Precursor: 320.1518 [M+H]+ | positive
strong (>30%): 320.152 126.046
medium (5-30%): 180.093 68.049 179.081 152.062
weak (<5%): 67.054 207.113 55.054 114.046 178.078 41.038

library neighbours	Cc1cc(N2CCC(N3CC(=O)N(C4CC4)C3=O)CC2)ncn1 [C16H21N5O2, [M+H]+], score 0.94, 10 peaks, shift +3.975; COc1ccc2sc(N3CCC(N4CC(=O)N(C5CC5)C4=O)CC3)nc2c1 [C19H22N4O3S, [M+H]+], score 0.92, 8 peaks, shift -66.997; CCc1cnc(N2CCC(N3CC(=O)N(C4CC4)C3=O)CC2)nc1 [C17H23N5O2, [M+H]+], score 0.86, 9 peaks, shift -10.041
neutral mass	319.1445
candidate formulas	C15H18FN5O2 (+0.2 ppm), C16H22N3O2P (-1.4 ppm), C9H24Cl2FN7 (-2.8 ppm), C13H23FN3O3P (-5.0 ppm); 16 CHNOPSFCl formulas within 5 ppm
formula	C15H18FN5O2
precursor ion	C15H19FN5O2+
smiles	O=C1CN(C2CCN(c3ncncc3F)CC2)C(=O)N1C1CC1
instrument	Orbitrap ID-X
collision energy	NCE 20/45/60 merged
